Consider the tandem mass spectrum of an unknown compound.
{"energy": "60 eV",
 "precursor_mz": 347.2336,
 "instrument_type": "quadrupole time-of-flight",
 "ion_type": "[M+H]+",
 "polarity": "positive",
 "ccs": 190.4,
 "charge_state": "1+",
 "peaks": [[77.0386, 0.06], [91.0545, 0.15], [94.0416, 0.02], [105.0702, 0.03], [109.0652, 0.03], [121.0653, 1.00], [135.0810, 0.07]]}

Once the [M+H]+ adduct is accounted for, M = 347.2336 - 1.0073 = 346.2263 Da.
Of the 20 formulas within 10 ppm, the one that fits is C20H30N2O3 (+2.0 ppm, RDBE 7).
My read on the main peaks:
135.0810 C9H11O+, loss of C11H20N2O2
121.0653 C8H9O+, loss of C12H22N2O2
109.0652 C7H9O+, loss of C13H22N2O2
105.0702 C8H9+, loss of C12H22N2O3
91.0545 C7H7+, loss of C13H24N2O3; benzyl/tropylium
77.0386 C6H5+, loss of C14H26N2O3; phenyl
Cleavage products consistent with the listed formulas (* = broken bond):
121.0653 *C(*)c1ccc(OC)cc1
109.0652 *c1ccc(OC)cc1
77.0386 *c1ccc(*)cc1
The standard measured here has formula C20H30N2O3 and structure COc1ccc(C(NC(=O)CN2CCOC3(CCC3)C2)C(C)C)cc1.
